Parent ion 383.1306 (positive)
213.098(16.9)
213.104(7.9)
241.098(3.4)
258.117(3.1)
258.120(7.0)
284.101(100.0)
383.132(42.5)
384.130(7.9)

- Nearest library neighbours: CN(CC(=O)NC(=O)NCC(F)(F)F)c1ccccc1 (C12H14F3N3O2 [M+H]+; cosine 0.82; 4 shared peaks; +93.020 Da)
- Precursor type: [M+Na]+
- Exact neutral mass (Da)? 360.1409
- Elemental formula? C15H19F3N4O3
- Major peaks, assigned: 284.101 C13H15N3NaO3+
- m/z 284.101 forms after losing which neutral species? C2H4F3N
- Elucidated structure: CCNC(=O)c1ccc(C)c(NCC(=O)NC(=O)NCC(F)(F)F)c1
- Which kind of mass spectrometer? Bruker timsTOF Pro 2
- Which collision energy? 20/40 eV combined
- Collision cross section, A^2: 182.1
